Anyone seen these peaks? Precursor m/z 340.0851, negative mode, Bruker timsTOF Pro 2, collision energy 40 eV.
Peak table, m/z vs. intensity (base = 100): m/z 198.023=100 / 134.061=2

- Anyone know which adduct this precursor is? [M-H]-
- Molecular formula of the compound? C15H19NO6S
- Assign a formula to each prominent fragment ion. 198.023 C8H8NO3S-
- Unsaturation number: 7
- Write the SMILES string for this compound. O=C(O)C1(CNS(=O)(=O)c2ccc3c(c2)CCO3)CCOCC1
- Proposed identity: 4-[(2,3-dihydro-1-benzofuran-5-sulfonamido)methyl]oxane-4-carboxylic acid
